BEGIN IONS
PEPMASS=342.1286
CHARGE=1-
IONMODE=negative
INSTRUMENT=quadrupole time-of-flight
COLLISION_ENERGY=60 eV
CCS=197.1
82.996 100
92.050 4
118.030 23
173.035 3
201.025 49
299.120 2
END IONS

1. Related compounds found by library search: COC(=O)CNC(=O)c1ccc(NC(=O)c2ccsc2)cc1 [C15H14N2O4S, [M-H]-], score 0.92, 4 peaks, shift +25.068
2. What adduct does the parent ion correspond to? [M-H]-
3. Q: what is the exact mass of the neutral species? 343.1354
4. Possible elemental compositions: C18H21N3O2S (+1.2 ppm), C15H20ClF2N5 (-4.8 ppm), C10H20ClF2N7O2 (+6.9 ppm), C15H23Cl2N5 (+8.2 ppm); 58 CHNOPSFCl formulas within 10 ppm
5. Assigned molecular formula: C18H21N3O2S
6. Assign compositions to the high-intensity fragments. 201.025 C11H7NOS-; 118.030 C7H4NO-; 82.996 C4H3S-
7. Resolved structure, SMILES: O=C(NCCN1CCCC1)c1ccc(NC(=O)c2ccsc2)cc1
